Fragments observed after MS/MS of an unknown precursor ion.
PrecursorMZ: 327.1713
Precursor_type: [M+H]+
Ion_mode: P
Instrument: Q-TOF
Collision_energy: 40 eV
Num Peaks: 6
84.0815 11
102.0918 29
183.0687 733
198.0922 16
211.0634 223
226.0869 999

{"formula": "C19H22N2O3", "smiles": "COc1cccc(Nc2ccccc2C(=O)N2CCC(O)CC2)c1"}
